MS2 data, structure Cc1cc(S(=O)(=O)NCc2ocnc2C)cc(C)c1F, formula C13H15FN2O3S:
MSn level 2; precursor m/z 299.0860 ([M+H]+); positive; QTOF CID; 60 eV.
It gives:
77.039 100
83.061 78
96.044 16
97.046 22
102.047 9
103.055 58
109.045 13
123.061 48
